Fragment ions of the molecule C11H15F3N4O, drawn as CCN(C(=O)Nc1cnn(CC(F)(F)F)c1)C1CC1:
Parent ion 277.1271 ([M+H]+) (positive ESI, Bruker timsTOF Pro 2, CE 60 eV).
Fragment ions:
110.022 [100] 86.097 [45] 83.011 [38] 122.036 [6]
109.028 [3] 164.044 [2]
